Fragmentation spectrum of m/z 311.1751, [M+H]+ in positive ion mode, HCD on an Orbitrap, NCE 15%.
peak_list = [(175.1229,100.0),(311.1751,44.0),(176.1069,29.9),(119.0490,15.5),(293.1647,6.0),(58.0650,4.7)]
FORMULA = C19H22N2O2
PRECURSOR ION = C19H23N2O2+
GROUPS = amide; benzene ring
SMILES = Cc1cccc(C(=O)NCC(C)NC(=O)c2cccc(C)c2)c1
